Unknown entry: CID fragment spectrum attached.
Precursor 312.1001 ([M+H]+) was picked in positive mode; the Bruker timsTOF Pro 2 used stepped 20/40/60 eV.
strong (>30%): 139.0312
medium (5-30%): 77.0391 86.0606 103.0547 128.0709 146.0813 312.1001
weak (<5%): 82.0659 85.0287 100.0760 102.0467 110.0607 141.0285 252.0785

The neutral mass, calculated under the [M+H]+ assumption, is 312.1001 - 1.0073 = 311.0928 Da.
The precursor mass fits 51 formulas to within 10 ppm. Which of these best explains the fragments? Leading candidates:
C10H15F2N3O6 -0.2 ppm, 91%
C15H18ClNO4 +1.2 ppm, 98%
C14H18NO5P +1.8 ppm, 98%
C9H19ClN5O3P +4.6 ppm, 92%
C8H15ClFN7O3 +6.2 ppm, 92%
Fragments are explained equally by C15H18ClNO4 and C14H18NO5P; identified formula C15H18ClNO4 (+1.2 ppm, RDBE 7).
Breaking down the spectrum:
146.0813 C6H12NO3+, loss of C9H7ClO
139.0312 C8H8Cl+, loss of C7H11NO4
128.0709 C6H10NO2+, loss of C9H9ClO2
103.0547 C8H7+, loss of C7H12ClNO4
86.0606 C4H8NO+, loss of C11H11ClO3
Result: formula C15H18ClNO4, SMILES Cc1cccc(Cl)c1CC(=O)N1CCOC(CC(=O)O)C1
